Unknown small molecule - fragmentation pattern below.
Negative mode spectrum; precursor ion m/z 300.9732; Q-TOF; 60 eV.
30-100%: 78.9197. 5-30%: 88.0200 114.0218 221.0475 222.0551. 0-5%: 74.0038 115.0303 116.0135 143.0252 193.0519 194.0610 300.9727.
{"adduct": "[M-H]-", "formula": "C12H7BrN4O", "smiles": "O=c1[nH]c(-c2ccncn2)nc2ccc(Br)cc12", "name": "6-bromo-2-(pyrimidin-4-yl)-3,4-dihydroquinazolin-4-one"}
